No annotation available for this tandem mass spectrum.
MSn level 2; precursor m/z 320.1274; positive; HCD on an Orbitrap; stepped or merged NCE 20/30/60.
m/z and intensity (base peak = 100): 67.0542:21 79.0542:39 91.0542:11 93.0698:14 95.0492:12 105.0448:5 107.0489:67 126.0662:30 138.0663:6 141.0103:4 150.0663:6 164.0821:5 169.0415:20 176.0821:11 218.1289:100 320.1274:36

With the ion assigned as [M+H]+, the free molecule has mass 320.1274 - 1.0073 = 319.1201.
5 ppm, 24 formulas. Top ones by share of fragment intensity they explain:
C15H18ClN5O +0.4 ppm, 100%
C14H18N5O2P +1.0 ppm, 100%
C13H17N7OS -4.4 ppm, 100%
Fragment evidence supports C15H18ClN5O and C14H18N5O2P equally; accepted formula C15H18ClN5O at +0.4 ppm with RDBE 9.
Working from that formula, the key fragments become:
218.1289 C12H16N3O+, loss of C3H3ClN2
176.0821 C9H10N3O+, loss of C6H9ClN2
126.0662 C5H8N3O+, loss of C10H11ClN2
93.0698 C7H9+, loss of C8H10ClN5O
91.0542 C7H7+, loss of C8H12ClN5O
79.0542 C6H7+, loss of C9H12ClN5O
67.0542 C5H7+, loss of C10H12ClN5O
These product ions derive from Cn1ccnc(N2C3CCC2CC(n2cc(Cl)cn2)C3)c1=O, molecular formula C15H18ClN5O.
